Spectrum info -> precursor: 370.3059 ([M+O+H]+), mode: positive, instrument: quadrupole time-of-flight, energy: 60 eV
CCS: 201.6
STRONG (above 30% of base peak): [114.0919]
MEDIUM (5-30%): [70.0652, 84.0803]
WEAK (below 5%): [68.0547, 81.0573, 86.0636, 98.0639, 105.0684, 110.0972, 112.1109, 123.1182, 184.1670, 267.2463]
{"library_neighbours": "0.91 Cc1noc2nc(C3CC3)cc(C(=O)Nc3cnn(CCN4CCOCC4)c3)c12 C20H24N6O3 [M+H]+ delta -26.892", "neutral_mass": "353.3042", "candidate_formulas": "C20H39N3O2 (-1.5 ppm), C13H36FN9O (+2.9 ppm), C18H38F3N3 (+5.5 ppm), C16H35N9 (+6.1 ppm)", "formula": "C20H39N3O2", "smiles": "CC(C)(C)C1OCCC1CNC1CCN(CCN2CCOCC2)CC1", "name": "N-{[(2S,3R)-2-tert-butyloxolan-3-yl]methyl}-1-[2-(morpholin-4-yl)ethyl]piperidin-4-amine"}
